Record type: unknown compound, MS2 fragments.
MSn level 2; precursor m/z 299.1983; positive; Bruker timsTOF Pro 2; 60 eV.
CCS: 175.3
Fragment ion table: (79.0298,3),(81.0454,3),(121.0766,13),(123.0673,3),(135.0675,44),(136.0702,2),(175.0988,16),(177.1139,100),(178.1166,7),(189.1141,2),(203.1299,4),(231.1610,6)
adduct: [M+H]+
formula: C16H22N6
groups: aniline nitrogen; piperidine; pyrrolidine; pyrazole; pyrimidine
name: 4-[4-(1H-pyrazol-1-yl)piperidin-1-yl]-6-(pyrrolidin-1-yl)pyrimidine
smiles: c1cnn(C2CCN(c3cc(N4CCCC4)ncn3)CC2)c1
